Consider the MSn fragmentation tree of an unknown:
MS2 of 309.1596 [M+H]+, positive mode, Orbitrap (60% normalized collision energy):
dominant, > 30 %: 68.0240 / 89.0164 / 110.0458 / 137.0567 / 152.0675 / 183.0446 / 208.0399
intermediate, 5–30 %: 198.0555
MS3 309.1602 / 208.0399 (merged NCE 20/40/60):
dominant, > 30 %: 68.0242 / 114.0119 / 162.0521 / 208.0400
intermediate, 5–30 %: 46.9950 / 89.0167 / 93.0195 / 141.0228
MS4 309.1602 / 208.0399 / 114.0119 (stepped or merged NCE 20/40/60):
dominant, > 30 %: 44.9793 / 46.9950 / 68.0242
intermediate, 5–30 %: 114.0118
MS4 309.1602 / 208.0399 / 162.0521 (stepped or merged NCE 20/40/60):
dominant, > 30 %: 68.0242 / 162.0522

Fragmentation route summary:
C12H21N8S+, minus C6H15N gives C6H6N7S+, minus C3H2N4 gives C3H4N3S+
C12H21N8S+, minus C6H15N gives C6H6N7S+, minus CH2S gives C5H4N7+
{"formula": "C12H20N8S", "class": "Triazines / Aminotriazines", "smiles": "S(C)c1ncn(-c2nc(NC(C)C)nc(NC(C)C)n2)n1", "name": "6-[3-(METHYLSULFANYL)-1H-1,2,4-TRIAZOL-1-YL]-N2,N4-BIS(PROPAN-2-YL)-1,3,5-TRIAZINE-2,4-DIAMINE"}
